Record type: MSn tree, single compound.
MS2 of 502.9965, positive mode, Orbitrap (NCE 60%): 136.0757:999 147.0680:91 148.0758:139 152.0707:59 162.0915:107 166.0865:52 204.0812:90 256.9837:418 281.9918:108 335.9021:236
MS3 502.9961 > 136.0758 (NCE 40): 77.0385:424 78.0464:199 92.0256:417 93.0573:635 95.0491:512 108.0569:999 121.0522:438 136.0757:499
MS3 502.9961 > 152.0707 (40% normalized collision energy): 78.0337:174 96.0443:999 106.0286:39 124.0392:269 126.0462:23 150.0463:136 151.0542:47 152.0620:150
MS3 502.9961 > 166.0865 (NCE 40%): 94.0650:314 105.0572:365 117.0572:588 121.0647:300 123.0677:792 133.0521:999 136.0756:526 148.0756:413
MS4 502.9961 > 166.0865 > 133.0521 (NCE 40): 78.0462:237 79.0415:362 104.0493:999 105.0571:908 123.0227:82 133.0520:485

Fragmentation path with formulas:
C22H21Br2N2O2+ -(C14H11Br2NO)-> C8H10NO+
C22H21Br2N2O2+ -(C14H11Br2N)-> C8H10NO2+
C22H21Br2N2O2+ -(C13H9Br2N)-> C9H12NO2+ -(CH5O)-> C8H7NO+
Adduct	[M+H]+
Formula	C22H20Br2N2O2
Name	P7C3-OMe
Smiles	COc1cccc(NCC(O)Cn2c3ccc(Br)cc3c3cc(Br)ccc32)c1
